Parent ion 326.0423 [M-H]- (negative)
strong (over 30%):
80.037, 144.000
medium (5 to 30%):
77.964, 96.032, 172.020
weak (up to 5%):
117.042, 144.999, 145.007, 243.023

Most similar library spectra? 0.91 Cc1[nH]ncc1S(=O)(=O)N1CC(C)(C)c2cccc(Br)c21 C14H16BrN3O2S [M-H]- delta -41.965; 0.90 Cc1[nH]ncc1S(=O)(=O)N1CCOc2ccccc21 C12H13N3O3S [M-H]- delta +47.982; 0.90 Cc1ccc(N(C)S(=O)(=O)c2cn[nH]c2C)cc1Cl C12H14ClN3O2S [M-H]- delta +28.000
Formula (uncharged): C10H12F3N3O4S
MS2 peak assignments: 145.007 C4H5N2O2S-; 77.964 NO2S-
Loss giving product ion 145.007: C6H6F3NO2
Please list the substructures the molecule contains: carboxylic acid; sulfonamide; pyrrolidine; pyrazole; trifluoromethyl
Proposed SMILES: Cc1[nH]ncc1S(=O)(=O)N1CC(C(=O)O)C(C(F)(F)F)C1
Instrument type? Bruker timsTOF Pro 2
Which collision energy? 60 eV
CCS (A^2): 174.0
